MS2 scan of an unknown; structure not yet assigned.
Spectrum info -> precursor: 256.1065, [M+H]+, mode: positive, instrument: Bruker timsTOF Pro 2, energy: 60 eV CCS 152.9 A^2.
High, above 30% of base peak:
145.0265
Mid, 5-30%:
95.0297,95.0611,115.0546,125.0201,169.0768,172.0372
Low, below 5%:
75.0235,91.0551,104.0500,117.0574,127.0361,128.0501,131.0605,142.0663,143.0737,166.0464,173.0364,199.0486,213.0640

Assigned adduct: [M+H]+. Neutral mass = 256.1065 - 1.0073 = 255.0992 Da.
Filtering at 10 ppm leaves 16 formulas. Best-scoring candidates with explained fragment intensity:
C7H18N3O5P +3.2 ppm, 78%
C12H12F3N3 +3.5 ppm, 95%
C10H9N9 +4.4 ppm, 80%
m/z 125.0201 fits C7H3F2+ from C12H12F3N3 but has no sub-formula in C10H9N9.
Of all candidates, C12H12F3N3 explains the product ions best (+3.5 ppm, RDBE 7).
Peak-by-peak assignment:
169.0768 C11H9N2+, loss of CH4F3N
145.0265 C7H4F3+, loss of C5H9N3
125.0201 C7H3F2+, loss of C5H10FN3
95.0611 C5H7N2+, loss of C7H6F3N
Substructure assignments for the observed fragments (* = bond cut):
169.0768 *c1ccc(-n2ncc(*)c2CC)cc1
145.0265 *c1ccc(C(F)(F)F)cc1
95.0611 *c1cnn(*)c1CC
The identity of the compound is CCc1c(N)cnn1-c1ccc(C(F)(F)F)cc1, formula C12H12F3N3.
